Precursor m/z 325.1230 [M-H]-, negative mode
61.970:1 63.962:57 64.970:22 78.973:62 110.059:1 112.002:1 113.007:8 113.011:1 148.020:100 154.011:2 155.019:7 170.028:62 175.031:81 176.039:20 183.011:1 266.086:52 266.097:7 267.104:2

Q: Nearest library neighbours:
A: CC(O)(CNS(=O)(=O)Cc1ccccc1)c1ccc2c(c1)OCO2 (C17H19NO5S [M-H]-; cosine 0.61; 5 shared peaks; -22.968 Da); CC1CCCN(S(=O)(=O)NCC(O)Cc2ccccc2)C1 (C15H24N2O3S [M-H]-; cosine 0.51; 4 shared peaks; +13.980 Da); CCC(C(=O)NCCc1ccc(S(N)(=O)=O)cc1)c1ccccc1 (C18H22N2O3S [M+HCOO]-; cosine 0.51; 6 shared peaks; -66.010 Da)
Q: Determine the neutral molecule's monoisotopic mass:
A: 326.1300
Q: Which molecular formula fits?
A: C15H22N2O4S
Q: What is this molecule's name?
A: 3-(oxan-4-yl)-3-(phenylmethanesulfonamido)propanamide
Q: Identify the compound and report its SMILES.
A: NC(=O)CC(NS(=O)(=O)Cc1ccccc1)C1CCOCC1
Q: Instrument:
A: Bruker timsTOF Pro 2
Q: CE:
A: 40 eV
Q: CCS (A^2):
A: 174.5
